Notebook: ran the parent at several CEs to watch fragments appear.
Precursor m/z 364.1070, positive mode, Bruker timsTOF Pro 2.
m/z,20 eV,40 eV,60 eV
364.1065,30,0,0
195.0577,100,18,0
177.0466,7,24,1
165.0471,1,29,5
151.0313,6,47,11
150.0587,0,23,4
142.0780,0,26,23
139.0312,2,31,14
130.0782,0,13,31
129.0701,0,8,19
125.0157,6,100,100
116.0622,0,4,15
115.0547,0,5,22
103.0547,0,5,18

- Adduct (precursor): [M+H]+
- Label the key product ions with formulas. 177.0466 C11H10Cl+; 165.0471 C10H10Cl+; 151.0313 C9H8Cl+; 142.0780 C11H10+; 139.0312 C8H8Cl+; 130.0782 C10H10+; 129.0701 C10H9+; 125.0157 C7H6Cl+
- Give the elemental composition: C17H18ClN3O4
- Which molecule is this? 2-{3-[4-(2-chlorophenyl)oxane-4-amido]-1H-pyrazol-1-yl}acetic acid
- SMILES: O=C(O)Cn1ccc(NC(=O)C2(c3ccccc3Cl)CCOCC2)n1
